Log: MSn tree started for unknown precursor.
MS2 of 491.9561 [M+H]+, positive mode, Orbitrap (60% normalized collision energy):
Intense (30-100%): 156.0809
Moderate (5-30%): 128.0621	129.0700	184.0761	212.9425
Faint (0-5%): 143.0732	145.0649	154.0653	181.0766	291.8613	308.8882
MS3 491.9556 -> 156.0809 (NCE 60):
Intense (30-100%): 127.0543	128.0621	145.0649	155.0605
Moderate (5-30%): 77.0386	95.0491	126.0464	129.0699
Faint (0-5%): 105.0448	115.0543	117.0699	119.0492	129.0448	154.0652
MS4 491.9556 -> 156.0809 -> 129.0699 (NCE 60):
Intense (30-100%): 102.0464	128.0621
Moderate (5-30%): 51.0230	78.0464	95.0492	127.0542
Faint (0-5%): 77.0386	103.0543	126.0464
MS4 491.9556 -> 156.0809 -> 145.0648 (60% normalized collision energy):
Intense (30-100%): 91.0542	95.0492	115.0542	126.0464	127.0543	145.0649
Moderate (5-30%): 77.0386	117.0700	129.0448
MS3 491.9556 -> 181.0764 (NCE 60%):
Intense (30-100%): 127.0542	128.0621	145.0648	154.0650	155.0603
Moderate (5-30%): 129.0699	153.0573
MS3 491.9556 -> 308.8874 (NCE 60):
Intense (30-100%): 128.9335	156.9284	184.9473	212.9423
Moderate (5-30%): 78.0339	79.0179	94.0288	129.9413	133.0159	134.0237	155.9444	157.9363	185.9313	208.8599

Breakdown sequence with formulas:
C19H16Br2N3O3+ -(C8H6Br2N2O3)-> C11H10N+ -(CHN)-> C10H9+
C19H16Br2N3O3+ -(C7H7Br2NO3)-> C12H9N2+
C19H16Br2N3O3+ -(C12H9NO)-> C7H7Br2N2O2+
formula	C19H15Br2N3O3
class	Benzenoids / Naphthalenes
smiles	O=C(CNc1ccc2ccccc2c1)NN=Cc1cc(Br)c(O)c(Br)c1O
name	Glycine, N-2-naphthalenyl-, 2-[(3,5-dibromo-2,4-dihydroxyphenyl)methylene]hydrazide
